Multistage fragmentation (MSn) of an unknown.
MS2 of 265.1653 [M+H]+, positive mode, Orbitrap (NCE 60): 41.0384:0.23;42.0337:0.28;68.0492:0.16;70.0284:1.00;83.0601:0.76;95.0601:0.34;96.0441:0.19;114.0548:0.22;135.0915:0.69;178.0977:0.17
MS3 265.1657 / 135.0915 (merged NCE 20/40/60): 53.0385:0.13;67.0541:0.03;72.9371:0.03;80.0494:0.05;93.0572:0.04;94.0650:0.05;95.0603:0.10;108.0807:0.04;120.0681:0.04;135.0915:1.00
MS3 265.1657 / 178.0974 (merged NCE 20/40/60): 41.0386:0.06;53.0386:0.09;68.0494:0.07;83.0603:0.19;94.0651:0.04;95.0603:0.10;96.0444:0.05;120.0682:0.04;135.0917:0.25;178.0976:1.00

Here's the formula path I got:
C13H21N4O2+, minus C5H10N2O2 gives C8H11N2+
C13H21N4O2+, minus C4H9NO gives C9H12N3O+
formula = C13H20N4O2
smiles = Cc1cnn(C2CCN(C(=O)N3CCOCC3)C2)c1
